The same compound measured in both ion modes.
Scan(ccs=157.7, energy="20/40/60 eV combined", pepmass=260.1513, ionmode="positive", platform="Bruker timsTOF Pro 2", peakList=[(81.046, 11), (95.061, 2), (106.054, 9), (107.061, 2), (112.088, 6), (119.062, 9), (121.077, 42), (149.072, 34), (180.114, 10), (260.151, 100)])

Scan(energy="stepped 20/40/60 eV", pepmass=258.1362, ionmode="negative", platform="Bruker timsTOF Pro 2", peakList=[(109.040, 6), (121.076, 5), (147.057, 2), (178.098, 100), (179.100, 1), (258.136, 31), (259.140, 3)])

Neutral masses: 259.1440 from 260.1513 as [M+H]+; 259.1435 from 258.1362 as [M-H]-.
Question: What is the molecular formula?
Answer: C13H17N5O
Question: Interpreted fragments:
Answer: from the [M-H]- precursor, 178.098 C9H12N3O-, 121.076 C7H9N2-, 109.040 C5H5N2O-
Question: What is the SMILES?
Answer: CN(Cc1ncc[nH]1)C(=O)C1CCCc2nccn21
